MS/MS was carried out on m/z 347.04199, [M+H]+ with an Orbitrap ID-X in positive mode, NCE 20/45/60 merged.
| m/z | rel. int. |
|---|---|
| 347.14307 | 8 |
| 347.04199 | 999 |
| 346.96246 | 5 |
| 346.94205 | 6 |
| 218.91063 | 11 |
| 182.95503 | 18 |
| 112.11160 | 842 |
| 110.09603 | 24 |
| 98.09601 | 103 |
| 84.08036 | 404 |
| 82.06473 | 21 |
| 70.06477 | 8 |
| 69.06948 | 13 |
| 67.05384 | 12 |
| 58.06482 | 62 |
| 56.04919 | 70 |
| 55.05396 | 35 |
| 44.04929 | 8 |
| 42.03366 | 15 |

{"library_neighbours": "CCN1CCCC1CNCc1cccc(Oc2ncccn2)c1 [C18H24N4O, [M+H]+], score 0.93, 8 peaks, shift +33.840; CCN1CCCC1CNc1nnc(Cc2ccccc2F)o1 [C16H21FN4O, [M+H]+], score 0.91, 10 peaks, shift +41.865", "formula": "C13H19BrN2O2S", "fragments": "112.11160 C7H14N+, 98.09601 C6H12N+, 84.08036 C5H10N+", "smiles": "CCN1CCCC1CNS(=O)(=O)c1ccc(Br)cc1"}
